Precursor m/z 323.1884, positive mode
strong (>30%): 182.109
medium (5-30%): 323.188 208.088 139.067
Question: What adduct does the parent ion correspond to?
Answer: [M+H]+
Question: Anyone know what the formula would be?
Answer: C16H23FN4O2
Question: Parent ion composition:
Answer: C16H24FN4O2+
Question: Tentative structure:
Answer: CC1(CNC(=O)N2CCN(c3ncccc3F)CC2)CCOC1
Question: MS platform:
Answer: Orbitrap ID-X
Question: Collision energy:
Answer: 20% (normalized)
